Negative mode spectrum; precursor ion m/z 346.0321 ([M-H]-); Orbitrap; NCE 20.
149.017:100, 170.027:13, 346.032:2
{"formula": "C15H13N3O3S2", "fragments": "170.027 C7H8NO2S-; 149.017 C7H5N2S-", "groups": "sulfonamide; urea; benzene ring; thiazole", "smiles": "n1c(NC(=O)NS(=O)(=O)c2ccc(C)cc2)sc2ccccc12"}
